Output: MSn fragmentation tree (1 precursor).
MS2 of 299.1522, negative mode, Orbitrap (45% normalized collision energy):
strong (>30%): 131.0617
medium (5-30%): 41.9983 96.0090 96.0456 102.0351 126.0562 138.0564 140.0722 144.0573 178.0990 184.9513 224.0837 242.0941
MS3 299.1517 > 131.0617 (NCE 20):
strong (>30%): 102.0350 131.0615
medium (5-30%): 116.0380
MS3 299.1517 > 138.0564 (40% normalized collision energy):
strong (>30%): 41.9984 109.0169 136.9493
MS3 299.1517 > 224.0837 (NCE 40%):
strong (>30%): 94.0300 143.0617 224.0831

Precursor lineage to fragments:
C16H19N4O2- -(C8H12N2O2)-> C8H7N2-
C16H19N4O2- -(C9H11N3)-> C7H8NO2-
C16H19N4O2- -(C3H9NO)-> C13H10N3O-
1. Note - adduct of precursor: [M-H]-
2. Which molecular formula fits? C16H20N4O2
3. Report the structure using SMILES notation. CCN1CC(C(=O)NCc2nc3ccccc3n2C)CC1=O
